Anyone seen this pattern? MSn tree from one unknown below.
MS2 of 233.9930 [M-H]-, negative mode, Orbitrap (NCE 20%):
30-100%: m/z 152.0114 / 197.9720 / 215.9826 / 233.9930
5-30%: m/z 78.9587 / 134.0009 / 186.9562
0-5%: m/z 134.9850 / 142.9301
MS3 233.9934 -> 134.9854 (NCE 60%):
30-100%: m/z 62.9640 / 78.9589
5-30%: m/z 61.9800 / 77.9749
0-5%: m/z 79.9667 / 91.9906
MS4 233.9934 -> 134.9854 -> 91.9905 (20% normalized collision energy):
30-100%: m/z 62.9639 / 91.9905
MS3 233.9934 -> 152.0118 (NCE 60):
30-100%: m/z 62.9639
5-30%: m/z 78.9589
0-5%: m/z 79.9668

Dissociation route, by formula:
C3H10NO7P2- -(H6NO3P)-> C3H4O4P-
C3H10NO7P2- -(H3O3P)-> C3H7NO4P-
Formula: C3H11NO7P2
Class: Bisphosphonates
Smiles: NCCC(O)(P(=O)(O)O)P(=O)(O)O
Name: Pamidronic acid
